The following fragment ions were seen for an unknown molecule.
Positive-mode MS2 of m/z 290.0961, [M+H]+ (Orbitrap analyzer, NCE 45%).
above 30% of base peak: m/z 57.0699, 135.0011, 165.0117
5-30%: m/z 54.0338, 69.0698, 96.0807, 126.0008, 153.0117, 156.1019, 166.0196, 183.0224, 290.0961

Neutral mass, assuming [M+H]+: 290.0961 - 1.0073 = 289.0888 Da.
The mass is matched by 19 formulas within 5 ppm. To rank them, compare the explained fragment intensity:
C14H15N3O2S +1.1 ppm, 100%
C11H16FN3O3S -2.8 ppm, 100%
C13H17ClFNO3 +2.5 ppm, 86%
Tied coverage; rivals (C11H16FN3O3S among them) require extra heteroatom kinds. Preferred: C14H15N3O2S, +1.1 ppm, RDBE 9.
Annotated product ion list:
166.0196 C7H6N2OS+, loss of C7H10NO
165.0117 C7H5N2OS+, loss of C7H11NO
153.0117 C6H5N2OS+, loss of C8H11NO
135.0011 C6H3N2S+, loss of C8H13NO2
96.0807 C6H10N+, loss of C8H6N2O2S
57.0699 C4H9+, loss of C10H7N3O2S; butyl cation
54.0338 C3H4N+, loss of C11H12N2O2S
Fragment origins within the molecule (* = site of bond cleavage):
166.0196 *Cn1cnc2sccc2c1=O
165.0117 *Cn1cnc2sccc2c1=O
153.0117 *n1cnc2sccc2c1=O
57.0699 *C(C)(C)C
With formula C14H15N3O2S, the structure that explains the spectrum is CC(C)(C)c1cc(Cn2cnc3sccc3c2=O)no1.
